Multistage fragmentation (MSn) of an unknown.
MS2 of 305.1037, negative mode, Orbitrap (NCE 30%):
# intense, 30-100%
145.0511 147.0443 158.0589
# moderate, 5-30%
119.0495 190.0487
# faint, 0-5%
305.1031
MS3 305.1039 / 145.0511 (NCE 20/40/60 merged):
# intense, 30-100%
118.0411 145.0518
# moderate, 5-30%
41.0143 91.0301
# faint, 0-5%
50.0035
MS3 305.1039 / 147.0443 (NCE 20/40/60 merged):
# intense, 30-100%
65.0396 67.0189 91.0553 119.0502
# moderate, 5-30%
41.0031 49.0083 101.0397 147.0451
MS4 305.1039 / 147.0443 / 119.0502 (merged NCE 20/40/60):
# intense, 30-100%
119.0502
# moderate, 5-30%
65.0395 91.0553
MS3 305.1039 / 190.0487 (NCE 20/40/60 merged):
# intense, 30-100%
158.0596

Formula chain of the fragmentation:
C17H13N4O2-, minus C10H8O2 gives C7H5N4-
C17H13N4O2-, minus C8H6N4 gives C9H7O2-, minus CO gives C8H7O-
Adduct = [M-H]-
Formula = C17H14N4O2
Name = N-[2,2-Bis(furan-2-yl)ethyl]pyrido[3,4-d]pyrimidin-4-amine
Smiles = c1coc(C(CNc2ncnc3cnccc23)c2ccco2)c1
